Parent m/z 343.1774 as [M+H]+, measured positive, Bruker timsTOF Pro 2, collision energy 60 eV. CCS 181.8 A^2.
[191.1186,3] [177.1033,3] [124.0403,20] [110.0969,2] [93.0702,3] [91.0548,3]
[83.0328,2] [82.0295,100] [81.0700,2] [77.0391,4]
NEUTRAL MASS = 342.1692
FORMULA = C18H22N4O3
FRAGMENTS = 191.1186 C11H15N2O+; 177.1033 C10H13N2O+; 124.0403 C6H6NO2+; 93.0702 C7H9+; 82.0295 C4H4NO+
SMILES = C1(c2nnc(C34CCCC3CN(C(=O)c3c(C)noc3C)C4)o2)CC1
